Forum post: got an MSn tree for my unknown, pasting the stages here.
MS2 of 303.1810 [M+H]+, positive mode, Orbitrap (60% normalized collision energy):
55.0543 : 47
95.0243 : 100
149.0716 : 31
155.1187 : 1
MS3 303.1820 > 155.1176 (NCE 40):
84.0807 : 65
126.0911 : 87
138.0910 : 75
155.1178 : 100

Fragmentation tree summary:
C16H23N4O2+ -(C8H8N2O)-> C8H15N2O+
Formula	C16H22N4O2
Smiles	CN1CC2C(CCCN2C(=O)c2cnn(C3CCC3)c2)C1=O
